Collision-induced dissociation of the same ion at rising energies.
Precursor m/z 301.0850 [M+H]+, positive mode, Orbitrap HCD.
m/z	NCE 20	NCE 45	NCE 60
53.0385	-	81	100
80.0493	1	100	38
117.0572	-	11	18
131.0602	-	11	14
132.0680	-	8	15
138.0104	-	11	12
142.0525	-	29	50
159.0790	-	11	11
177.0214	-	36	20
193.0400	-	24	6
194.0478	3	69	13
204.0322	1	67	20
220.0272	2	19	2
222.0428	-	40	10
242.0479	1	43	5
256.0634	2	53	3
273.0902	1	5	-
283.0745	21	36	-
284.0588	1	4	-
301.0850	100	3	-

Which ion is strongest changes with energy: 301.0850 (C15H14ClN4O+) at the low end, 53.0385 (C4H5+) at the high end.
Fragments	283.0745 C15H12ClN4+; 256.0634 C14H11ClN3+; 242.0479 C13H9ClN3+; 222.0428 C10H9ClN3O+; 220.0272 C10H7ClN3O+; 204.0322 C10H7ClN3+; 194.0478 C9H9ClN3+; 177.0214 C9H6ClN2+
Formula	C15H13ClN4O
Smiles	c1ccc(Cl)c(-n2ccc(NC(=O)CC3(C#N)CC3)n2)c1
